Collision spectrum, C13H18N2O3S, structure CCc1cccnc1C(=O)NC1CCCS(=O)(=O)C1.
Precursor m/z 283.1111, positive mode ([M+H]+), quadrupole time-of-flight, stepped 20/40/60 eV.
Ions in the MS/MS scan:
77.0393	10
78.0348	15
79.0550	6
80.0513	2
106.0658	100
133.0323	4
133.0765	6
134.0606	21
265.1012	4
283.1120	63
